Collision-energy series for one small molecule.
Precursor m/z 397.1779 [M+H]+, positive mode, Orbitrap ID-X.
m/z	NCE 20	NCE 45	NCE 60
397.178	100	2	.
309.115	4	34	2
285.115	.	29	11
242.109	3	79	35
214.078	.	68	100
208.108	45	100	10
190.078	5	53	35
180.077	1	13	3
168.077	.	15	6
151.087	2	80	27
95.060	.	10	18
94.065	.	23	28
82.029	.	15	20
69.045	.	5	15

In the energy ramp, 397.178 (C20H22FN6O2+) starts as the base peak and 214.078 (C12H9FN3+) ends as it.
Fragments: 242.109 C14H13FN3+; 214.078 C12H9FN3+; 208.108 C10H14N3O2+; 190.078 C10H9FN3+; 180.077 C8H10N3O2+; 168.077 C7H10N3O2+; 95.060 C5H7N2+
Formula: C20H21FN6O2
Smiles: Cn1c(N2CCC(Nc3nccc(-c4ccccc4F)n3)C2)cc(=O)n(C)c1=O
